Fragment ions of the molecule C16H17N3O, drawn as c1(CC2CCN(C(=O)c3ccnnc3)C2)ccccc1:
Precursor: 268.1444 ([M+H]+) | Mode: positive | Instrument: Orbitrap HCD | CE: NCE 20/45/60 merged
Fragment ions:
54.0336=12
55.0176=4
68.0492=14
69.0570=4
80.0366=6
81.0444=17
82.0284=8
91.0539=29
108.0316=4
109.0394=62
115.0540=2
117.0697=5
128.0618=5
131.0853=2
143.0854=13
160.1122=33
177.0899=3
268.1448=100
